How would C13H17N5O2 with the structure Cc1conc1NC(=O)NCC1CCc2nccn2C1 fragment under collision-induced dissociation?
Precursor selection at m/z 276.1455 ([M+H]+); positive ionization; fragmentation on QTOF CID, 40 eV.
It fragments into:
178.0981 <999> [C9H12N3O+],
152.1186 <103> [C8H14N3+],
122.0840 <80> [C7H10N2+],
121.0766 <79> [C7H9N2+],
135.0922 <58> [C8H11N2+],
82.0527 <27> [C4H6N2+],
81.0450 <24> [C4H5N2+]
